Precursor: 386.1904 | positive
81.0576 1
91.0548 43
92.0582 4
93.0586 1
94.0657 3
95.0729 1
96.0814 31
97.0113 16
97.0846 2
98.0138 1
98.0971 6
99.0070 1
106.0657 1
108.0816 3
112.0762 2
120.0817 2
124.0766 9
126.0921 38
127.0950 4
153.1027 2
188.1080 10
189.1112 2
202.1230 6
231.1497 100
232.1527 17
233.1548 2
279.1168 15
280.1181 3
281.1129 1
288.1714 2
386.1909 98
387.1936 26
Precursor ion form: [M+H]+. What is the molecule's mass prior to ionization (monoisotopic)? 385.1824. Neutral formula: C21H27N3O2S. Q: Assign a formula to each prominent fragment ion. 231.1497 C14H19N2O+; 126.0921 C7H12NO+; 97.0113 C5H5S+; 96.0814 C6H10N+; 91.0548 C7H7+. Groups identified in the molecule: amide; tertiary amine; benzene ring; piperidine; thiophene. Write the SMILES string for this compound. C(c1ccsc1)N(C)C(=O)CN1CCC(C(=O)NCc2ccccc2)CC1. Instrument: Bruker timsTOF Pro 2. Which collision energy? 20/40/60 eV combined. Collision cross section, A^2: 201.1.
